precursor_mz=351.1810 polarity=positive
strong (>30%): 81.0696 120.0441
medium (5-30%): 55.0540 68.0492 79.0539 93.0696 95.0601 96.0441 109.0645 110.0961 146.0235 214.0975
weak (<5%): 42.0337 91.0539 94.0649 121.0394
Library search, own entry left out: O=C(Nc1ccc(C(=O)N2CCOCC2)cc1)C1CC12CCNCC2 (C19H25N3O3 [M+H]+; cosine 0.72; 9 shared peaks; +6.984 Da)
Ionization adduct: [M+H]+
Provide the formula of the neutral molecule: C20H22N4O2
Key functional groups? amide, secondary amine, benzene ring, pyridine, piperidine
SMILES: O=C(Nc1cccnc1)c1ccc(NC(=O)C2CC23CCNCC3)cc1
Instrument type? Orbitrap ID-X
CE: NCE 60%
